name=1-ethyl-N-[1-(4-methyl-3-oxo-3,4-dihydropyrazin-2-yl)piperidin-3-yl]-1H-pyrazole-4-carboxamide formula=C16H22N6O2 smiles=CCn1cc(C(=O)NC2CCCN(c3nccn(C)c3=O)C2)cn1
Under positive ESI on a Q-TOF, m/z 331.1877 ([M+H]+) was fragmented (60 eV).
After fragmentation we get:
{83.0606, 3} [C4H7N2+];
{95.0242, 100} [C4H3N2O+];
{109.0403, 3} [C5H5N2O+];
{111.0556, 6} [C5H7N2O+];
{123.0559, 30} [C6H7N2O+];
{126.0664, 3} [C5H8N3O+];
{136.0878, 2} [C7H10N3+];
{138.0669, 9} [C6H8N3O+];
{150.0661, 4} [C7H8N3O+];
{164.0826, 14} [C8H10N3O+];
{192.1138, 2} [C10H14N3O+]
Collision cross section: 180.2
